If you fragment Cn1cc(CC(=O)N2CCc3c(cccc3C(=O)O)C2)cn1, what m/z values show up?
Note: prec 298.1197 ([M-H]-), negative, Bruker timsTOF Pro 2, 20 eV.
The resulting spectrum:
Intense [30-100%]: 254.1294 [C15H16N3O-] 298.1190 [C16H16N3O3-]
Moderate [5-30%]: 130.0663 [C9H8N-] 158.0607 [C10H8NO-]
Faint [0-5%]: 95.0604 [C5H7N2-] 121.0405 [C6H5N2O-] 159.0687 [C10H9NO-] 174.0921 [C11H12NO-]
Ion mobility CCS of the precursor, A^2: 190.6
